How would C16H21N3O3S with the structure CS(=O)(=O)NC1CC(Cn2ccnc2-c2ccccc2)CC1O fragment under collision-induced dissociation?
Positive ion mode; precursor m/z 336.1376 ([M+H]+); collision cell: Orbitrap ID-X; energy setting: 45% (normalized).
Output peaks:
145.0766 999
94.0654 106
79.0544 96
97.0651 74
96.0810 65
108.0117 48
67.0543 45
336.1400 23
